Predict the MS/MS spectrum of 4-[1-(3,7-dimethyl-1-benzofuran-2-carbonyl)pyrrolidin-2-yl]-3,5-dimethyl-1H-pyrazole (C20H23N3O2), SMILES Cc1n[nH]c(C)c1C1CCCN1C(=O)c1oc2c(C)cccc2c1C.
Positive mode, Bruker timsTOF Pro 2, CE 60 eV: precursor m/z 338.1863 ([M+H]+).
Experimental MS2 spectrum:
mass,relative abundance,Ion
91.055,26,
93.058,3,C6H7N+
94.066,3,C6H8N+
109.077,5,C6H9N2+
115.055,59,C9H7+
117.071,52,C9H9+
127.055,4,C10H7+
128.063,7,C10H8+
133.077,3,C8H9N2+
145.066,6,C10H9O+
173.061,100,C11H9O2+
CCS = 189.5
